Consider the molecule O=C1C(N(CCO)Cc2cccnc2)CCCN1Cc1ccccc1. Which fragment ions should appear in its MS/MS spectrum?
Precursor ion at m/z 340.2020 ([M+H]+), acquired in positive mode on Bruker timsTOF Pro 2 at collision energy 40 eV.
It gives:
<pre>
65.039 : 4.1 C5H5+
84.081 : 4.2 C5H10N+
91.055 : 100.0 C7H7+
92.050 : 88.4 C6H6N+
94.065 : 14.7 C6H8N+
112.076 : 9.1 C6H10NO+
114.091 : 7.7 C6H12NO+
160.113 : 72.8 C11H14N+
182.097 : 8.4
201.139 : 7.2 C13H17N2+
204.101 : 4.0 C12H14NO2+
205.134 : 38.3 C12H17N2O+
247.145 : 5.1 C14H19N2O2+
</pre>
CCS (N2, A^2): 182.1
